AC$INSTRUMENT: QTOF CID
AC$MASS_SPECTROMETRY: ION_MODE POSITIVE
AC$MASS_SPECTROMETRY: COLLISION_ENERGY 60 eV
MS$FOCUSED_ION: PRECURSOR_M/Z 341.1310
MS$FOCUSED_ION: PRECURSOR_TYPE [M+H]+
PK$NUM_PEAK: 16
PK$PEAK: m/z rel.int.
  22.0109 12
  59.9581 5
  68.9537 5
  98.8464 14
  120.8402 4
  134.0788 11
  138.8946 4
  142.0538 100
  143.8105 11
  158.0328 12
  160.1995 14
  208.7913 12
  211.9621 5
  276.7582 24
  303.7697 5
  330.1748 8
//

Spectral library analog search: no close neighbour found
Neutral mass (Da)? 340.1235
Which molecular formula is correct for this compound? C16H18F2N2O4
Structural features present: carboxylic acid, amide, benzene ring, pyrrolidine, aryl fluoride
Q: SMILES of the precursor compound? O=C(O)C1CCN(C(=O)CC(NC(C)=O)c2ccc(F)cc2F)C1
Any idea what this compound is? 1-[3-(2,4-difluorophenyl)-3-acetamidopropanoyl]pyrrolidine-3-carboxylic acid
